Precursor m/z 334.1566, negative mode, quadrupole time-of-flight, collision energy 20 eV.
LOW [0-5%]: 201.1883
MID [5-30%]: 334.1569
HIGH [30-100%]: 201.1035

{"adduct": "[M-H]-", "formula": "C20H21N3O2", "fragments": "201.1035 C12H13N2O-", "smiles": "C(C(=O)NCc1ccccc1)c1nc2ccc(C(C)C)cc2c(=O)[nH]1"}
